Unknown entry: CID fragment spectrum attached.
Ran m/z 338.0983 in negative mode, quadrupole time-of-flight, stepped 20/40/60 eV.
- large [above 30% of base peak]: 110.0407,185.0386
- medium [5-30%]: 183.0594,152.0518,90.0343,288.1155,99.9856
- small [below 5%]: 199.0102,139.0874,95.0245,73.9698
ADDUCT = [M-H]-
FORMULA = C15H18FN3O3S
SMILES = CC(C)Cc1noc(CS(=O)CC(=O)Nc2cccc(F)c2)n1
NAME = N-(3-fluorophenyl)-2-{[3-(2-methylpropyl)-1,2,4-oxadiazol-5-yl]methanesulfinyl}acetamide
